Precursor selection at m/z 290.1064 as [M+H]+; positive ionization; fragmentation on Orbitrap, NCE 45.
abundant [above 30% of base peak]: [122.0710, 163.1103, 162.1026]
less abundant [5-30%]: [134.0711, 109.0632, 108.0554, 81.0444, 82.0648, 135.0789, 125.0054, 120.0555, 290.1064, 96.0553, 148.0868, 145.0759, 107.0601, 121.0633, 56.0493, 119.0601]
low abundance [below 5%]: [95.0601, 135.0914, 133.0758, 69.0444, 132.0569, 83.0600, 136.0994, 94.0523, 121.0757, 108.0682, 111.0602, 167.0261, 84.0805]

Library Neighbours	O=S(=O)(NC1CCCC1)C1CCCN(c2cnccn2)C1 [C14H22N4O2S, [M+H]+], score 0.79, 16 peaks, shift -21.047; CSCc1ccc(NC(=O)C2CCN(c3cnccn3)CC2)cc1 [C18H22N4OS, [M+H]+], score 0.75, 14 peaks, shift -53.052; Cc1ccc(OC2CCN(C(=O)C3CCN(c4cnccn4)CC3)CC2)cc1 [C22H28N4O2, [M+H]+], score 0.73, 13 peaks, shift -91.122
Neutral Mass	289.0982
Formula	C15H16ClN3O
Fragments	163.1103 C9H13N3+, 162.1026 C9H12N3+, 134.0711 C7H8N3+, 122.0710 C6H8N3+, 109.0632 C5H7N3+, 108.0554 C5H6N3+, 82.0648 C5H8N+, 81.0444 C4H5N2+
Smiles	c1cnc(N2CCC(Oc3ccccc3Cl)CC2)cn1
Name	2-[4-(2-chlorophenoxy)-1-piperidinyl]pyrazine
